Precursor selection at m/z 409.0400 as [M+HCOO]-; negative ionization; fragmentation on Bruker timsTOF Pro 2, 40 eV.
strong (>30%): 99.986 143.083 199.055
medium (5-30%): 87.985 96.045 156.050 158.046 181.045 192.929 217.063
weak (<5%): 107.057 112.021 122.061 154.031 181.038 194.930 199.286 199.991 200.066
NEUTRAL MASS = 364.0415
CANDIDATE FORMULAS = C14H18Cl2N2O3S (+0.8 ppm), C13H7ClF2N8O (+5.1 ppm), C12H17Cl2F3N2OS (+7.5 ppm), C9H14F2N2O9S (+8.2 ppm), C18H12N4OS2 (-9.5 ppm); 165 CHNOPSFCl formulas within 10 ppm
FORMULA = C14H18Cl2N2O3S
FRAGMENTS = 199.055 C8H11N2O2S-; 192.929 C6H3Cl2OS-; 181.045 C8H9N2OS-; 156.050 C7H10NOS-; 143.083 C6H11N2O2-
SMILES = c1cc(Cl)cc(S(=O)CCN2CCC(O)(C(N)=O)CC2)c1Cl
NAME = 1-[2-(2,5-dichlorobenzenesulfinyl)ethyl]-4-hydroxypiperidine-4-carboxamide
